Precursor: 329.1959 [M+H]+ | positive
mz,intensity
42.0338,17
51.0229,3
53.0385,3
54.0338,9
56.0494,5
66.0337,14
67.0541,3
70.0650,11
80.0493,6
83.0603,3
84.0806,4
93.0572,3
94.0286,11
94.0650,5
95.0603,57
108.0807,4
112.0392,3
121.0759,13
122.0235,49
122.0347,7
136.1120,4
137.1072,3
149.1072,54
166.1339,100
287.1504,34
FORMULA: C18H24N4O2
RDBE: 9
SMILES: CC(C)Oc1ccc(C(=O)N2CCCC(c3cnn(C)c3)C2)cn1
INSTRUMENT: Orbitrap ID-X, MSn scans merged into one pseudo-MS2
COLLISION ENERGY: NCE 20/30/40/60 merged
